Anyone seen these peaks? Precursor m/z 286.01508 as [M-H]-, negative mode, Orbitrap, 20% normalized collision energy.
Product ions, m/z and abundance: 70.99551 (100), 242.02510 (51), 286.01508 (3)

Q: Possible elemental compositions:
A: C12H8F3NO2S (-1.5 ppm), C15H7F2NOS (+2.5 ppm), C9H9N3O6S (+4.0 ppm), C12H6ClN5O2 (+4.7 ppm), C7H11F2N3O3S2 (+4.8 ppm); 19 CHNOPSFCl formulas within 5 ppm
Q: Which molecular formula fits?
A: C12H8F3NO2S
Q: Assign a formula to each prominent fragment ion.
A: 242.02510 C11H7F3NS-
Q: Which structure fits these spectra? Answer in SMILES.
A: O=C(O)Cc1csc(-c2cccc(C(F)(F)F)c2)n1
